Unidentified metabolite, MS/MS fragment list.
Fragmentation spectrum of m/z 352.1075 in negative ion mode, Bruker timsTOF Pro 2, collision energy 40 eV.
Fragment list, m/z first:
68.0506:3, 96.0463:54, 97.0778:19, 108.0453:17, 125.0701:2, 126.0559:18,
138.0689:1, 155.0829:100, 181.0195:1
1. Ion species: [M-H]-
2. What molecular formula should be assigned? C16H20ClN3O4
3. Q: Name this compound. N-[(5-chloro-2-methoxyphenyl)methyl]-3-oxo-1-oxa-4,8-diazaspiro[4.5]decane-8-carboxamide
4. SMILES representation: COc1ccc(Cl)cc1CNC(=O)N1CCC2(CC1)NC(=O)CO2
